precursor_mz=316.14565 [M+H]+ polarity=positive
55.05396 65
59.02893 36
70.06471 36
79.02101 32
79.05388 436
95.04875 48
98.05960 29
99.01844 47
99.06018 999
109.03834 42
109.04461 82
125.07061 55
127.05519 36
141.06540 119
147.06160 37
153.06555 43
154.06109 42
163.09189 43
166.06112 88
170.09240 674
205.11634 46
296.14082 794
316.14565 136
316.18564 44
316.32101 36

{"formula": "C14H19F2N3O3", "precursor_ion": "C14H20F2N3O3+", "fragments": "296.14082 C14H19FN3O3+; 170.09240 C7H12N3O2+; 141.06540 C6H9N2O2+; 99.06018 C6H8F+; 79.05388 C6H7+", "groups": "amide, imide, urea, piperidine", "smiles": "O=C1NC(=O)C2(CCCN(C(=O)C3CCC(F)(F)CC3)C2)N1", "instrument": "Orbitrap ID-X", "collision_energy": "NCE 20/30/60 merged"}
